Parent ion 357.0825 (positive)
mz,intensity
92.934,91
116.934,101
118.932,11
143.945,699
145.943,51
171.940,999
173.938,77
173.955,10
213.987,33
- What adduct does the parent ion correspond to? [M+H]+
- Mass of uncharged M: 356.0736
- So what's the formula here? C15H21BrN2O3
- What's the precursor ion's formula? C15H22BrN2O3+
- Note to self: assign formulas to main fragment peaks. 213.987 C8H9BrNO+; 171.940 C5H3BrNO+; 143.945 C4H3BrN+
- Inferred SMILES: CC(CN(C(=O)c1cc(Br)cn1C(C)C)C1CC1)C(=O)O
- Instrument: Bruker timsTOF Pro 2
- Which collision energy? 60 eV
- Collision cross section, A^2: 174.7
